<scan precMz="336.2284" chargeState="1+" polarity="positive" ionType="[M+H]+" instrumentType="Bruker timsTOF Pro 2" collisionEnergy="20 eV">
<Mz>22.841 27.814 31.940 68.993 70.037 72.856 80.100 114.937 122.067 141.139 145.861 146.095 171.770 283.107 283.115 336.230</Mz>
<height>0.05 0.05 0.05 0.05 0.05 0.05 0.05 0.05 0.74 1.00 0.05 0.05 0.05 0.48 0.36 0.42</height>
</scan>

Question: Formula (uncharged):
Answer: C18H29N3O3
Question: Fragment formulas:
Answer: 141.139 C8H17N2+
Question: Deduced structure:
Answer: COCCC(NC(=O)N1CCN2CCCCC2C1)c1ccc(C)o1
